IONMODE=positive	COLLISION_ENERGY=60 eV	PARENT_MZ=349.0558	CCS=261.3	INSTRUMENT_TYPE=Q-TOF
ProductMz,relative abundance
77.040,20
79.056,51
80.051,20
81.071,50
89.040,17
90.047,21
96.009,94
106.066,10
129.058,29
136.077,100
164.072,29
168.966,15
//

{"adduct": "[M+H]+", "formula": "C16H17BrN2O2", "smiles": "Cc1cc(Br)ccc1NC(=O)c1coc(C2CCCC2)n1"}
